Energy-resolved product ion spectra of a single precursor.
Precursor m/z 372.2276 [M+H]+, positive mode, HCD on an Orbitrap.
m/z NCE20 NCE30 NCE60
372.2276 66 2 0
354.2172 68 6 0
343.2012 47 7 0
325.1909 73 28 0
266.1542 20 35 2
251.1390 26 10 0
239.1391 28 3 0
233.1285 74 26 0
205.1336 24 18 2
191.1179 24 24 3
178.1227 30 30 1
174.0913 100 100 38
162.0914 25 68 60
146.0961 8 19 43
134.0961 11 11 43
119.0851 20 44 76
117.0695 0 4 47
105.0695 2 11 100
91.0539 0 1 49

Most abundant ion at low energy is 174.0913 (C11H12NO+); at high energy it is 105.0695 (C8H9+).
{"formula": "C21H29N3O3", "smiles": "CC(=O)NCC12CC(C(=O)NCCc3ccccc3)(C1)C1(CCNCC1)O2"}
